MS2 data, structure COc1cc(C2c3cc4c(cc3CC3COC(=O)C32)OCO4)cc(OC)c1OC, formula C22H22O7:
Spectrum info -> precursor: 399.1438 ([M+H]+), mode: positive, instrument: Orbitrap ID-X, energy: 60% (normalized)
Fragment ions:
115.0538: 9
128.0617: 14
129.0695: 100
143.0488: 7
157.0644: 30
173.0595: 27
185.0595: 15
187.0751: 8
